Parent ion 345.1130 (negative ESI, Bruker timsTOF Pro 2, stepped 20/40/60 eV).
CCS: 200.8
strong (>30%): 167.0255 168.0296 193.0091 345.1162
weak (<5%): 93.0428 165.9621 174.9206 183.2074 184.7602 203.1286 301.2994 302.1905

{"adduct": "[M-H]-", "formula": "C17H19ClN4O2", "name": "6-chloro-N-[(4-cyclopropyl-5-methyl-4H-1,2,4-triazol-3-yl)methyl]-3,4-dihydro-2H-1-benzopyran-4-carboxamide", "smiles": "Cc1nnc(CNC(=O)C2CCOc3ccc(Cl)cc32)n1C1CC1"}
